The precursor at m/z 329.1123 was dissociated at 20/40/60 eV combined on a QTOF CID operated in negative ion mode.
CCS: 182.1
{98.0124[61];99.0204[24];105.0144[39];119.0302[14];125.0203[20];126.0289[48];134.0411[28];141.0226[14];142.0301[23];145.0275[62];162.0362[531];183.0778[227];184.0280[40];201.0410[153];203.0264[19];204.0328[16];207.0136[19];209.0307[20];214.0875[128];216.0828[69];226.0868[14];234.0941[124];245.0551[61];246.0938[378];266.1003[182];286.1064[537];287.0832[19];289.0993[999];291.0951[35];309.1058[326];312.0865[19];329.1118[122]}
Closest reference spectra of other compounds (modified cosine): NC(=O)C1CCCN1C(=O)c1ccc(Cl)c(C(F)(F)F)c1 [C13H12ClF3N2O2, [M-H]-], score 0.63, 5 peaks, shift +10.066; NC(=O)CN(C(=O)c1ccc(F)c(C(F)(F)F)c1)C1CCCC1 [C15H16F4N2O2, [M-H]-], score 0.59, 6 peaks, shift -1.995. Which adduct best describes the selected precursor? [M-H]-. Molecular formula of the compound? C15H17F3N2O3. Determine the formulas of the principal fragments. 309.1058 C15H15F2N2O3-, 289.0993 C15H14FN2O3-, 286.1064 C14H15F3NO2-, 246.0938 C14H13FNO2-, 183.0778 C8H11N2O3-. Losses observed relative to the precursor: FH (hydrogen fluoride) to 309.1058; CHNO (isocyanic acid) to 286.1064. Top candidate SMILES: c1cc(C(=O)N(CC(N)=O)C2CCOCC2)cc(C(F)F)c1F.
